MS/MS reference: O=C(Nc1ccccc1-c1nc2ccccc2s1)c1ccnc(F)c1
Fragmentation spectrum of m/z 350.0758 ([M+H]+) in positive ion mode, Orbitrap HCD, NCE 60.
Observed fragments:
114.0346/1000 124.0190/870[C6H3FNO+] 209.0289/360[C13H7NS+] 96.0239/307[C5H3FN+] 210.0366/215[C13H8NS+]
